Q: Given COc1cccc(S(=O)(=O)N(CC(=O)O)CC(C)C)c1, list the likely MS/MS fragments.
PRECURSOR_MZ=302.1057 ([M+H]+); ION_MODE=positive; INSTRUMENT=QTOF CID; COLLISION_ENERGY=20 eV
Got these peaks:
30-100%: 86.0966 [C5H12N+],171.0115 [C7H7O3S+],200.0380 [C8H10NO3S+],256.1003 [C12H18NO3S+]
5-30%: 107.0497 [C7H7O+]
0-5%: 173.0081
